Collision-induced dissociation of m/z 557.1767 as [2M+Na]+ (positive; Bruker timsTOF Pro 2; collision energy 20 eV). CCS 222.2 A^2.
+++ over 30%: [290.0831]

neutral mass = 267.0929
formula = C13H17NO3S
precursor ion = C26H34N2NaO6S2+
fragments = 290.0831 C13H17NNaO3S+
